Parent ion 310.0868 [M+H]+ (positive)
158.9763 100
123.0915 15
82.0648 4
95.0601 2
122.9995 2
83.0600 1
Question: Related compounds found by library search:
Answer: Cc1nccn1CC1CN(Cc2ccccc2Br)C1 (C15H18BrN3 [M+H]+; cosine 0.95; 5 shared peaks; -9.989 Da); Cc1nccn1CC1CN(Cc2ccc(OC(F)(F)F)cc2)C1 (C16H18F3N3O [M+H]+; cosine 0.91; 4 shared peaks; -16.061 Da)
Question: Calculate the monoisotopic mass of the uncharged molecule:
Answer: 309.0800
Question: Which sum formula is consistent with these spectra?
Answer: C15H17Cl2N3
Question: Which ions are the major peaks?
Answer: 158.9763 C7H5Cl2+, 123.0915 C7H11N2+, 82.0648 C5H8N+
Question: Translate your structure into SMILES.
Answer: Cc1nccn1CC1CN(Cc2ccc(Cl)cc2Cl)C1
Question: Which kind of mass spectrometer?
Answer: Orbitrap ID-X
Question: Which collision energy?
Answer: NCE 60
